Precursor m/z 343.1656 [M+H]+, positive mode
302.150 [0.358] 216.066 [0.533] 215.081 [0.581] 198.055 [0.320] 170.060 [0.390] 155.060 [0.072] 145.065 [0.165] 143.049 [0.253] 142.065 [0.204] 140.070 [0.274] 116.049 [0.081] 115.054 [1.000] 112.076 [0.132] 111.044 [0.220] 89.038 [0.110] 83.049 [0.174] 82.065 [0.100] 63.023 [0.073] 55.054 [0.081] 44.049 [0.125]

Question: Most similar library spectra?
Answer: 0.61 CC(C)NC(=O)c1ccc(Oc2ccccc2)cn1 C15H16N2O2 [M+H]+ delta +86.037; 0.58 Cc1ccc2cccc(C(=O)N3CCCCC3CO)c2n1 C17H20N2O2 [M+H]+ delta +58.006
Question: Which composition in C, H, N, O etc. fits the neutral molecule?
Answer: C19H22N2O4
Question: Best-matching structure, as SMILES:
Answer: O=C(NC1(CCO)CCOCC1)c1noc2c1CCc1ccccc1-2
Question: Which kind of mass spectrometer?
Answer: Orbitrap ID-X, MSn scans merged into one pseudo-MS2
Question: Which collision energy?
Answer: stepped or merged NCE 15/20/40/60
